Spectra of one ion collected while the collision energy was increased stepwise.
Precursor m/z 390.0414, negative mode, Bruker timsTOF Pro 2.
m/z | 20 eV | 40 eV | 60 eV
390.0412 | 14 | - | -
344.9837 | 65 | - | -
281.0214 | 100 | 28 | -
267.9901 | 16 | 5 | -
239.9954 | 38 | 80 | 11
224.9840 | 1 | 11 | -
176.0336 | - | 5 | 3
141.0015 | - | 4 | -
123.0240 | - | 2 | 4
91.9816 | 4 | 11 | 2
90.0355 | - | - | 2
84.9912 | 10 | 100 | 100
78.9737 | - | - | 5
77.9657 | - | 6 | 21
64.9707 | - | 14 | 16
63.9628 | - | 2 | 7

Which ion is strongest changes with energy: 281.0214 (C9H8F3N2O3S-) at the low end, 84.9912 (CF3O-) at the high end.
ADDUCT	[M-H]-
FRAGMENTS	344.9837 C9H8F3N2O5S2-, 281.0214 C9H8F3N2O3S-, 224.9840 C7H4F3O3S-, 91.9816 CH2NO2S-, 84.9912 CF3O-, 77.9657 NO2S-, 64.9707 HO2S-
FORMULA	C11H16F3N3O5S2
SMILES	CN(C)S(=O)(=O)NCCNS(=O)(=O)c1ccccc1OC(F)(F)F
NAME	dimethyl({2-[2-(trifluoromethoxy)benzenesulfonamido]ethyl}sulfamoyl)amine
